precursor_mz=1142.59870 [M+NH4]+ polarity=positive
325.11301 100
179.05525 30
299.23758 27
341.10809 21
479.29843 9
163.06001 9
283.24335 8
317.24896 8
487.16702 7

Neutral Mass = 1124.5615
Formula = C53H88O25
Precursor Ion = C53H92NO25+
Fragments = 325.11301 C12H21O10+; 299.23758 C21H31O+; 179.05525 C6H11O6+
Class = Steroids and steroid derivatives / Steroidal glycosides
Smiles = COC1CC(OC2CCC3(C)C(=CCC4C3CCC3(C)C(C(C)O)CCC43O)C2)OC(C)C1OC1OC(C)C(OC2OC(COC3OC(COC4OC(CO)C(O)C(O)C4O)C(O)C(O)C3O)C(O)C(O)C2O)C(OC)C1O
Instrument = Orbitrap ID-X
Collision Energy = 15% (normalized)
